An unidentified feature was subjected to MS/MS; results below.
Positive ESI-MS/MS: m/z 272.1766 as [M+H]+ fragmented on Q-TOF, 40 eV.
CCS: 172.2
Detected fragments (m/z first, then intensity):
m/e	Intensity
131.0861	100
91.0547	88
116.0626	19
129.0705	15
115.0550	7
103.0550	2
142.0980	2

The [M+H]+ assignment implies a neutral mass of 272.1766 - 1.0073 = 271.1693 Da.
A 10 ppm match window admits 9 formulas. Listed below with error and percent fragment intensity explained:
C13H22FN3O2 -1.0 ppm, 47%
C16H21N3O +3.2 ppm, 100%
C9H18FN9 +8.9 ppm, 96%
C16H21N3O (+3.2 ppm, RDBE 8) gives the best fit to the product ions.
Here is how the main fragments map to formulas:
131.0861 C10H11+, loss of C6H11N3O
129.0705 C10H9+, loss of C6H13N3O
116.0626 C9H8+, loss of C7H14N3O
115.0550 C9H7+, loss of C7H15N3O
91.0547 C7H7+, loss of C9H15N3O; benzyl/tropylium
Hence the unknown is CC(=Cc1ccccc1)CN1CCN2C(=O)NCC2C1, corresponding to C16H21N3O.
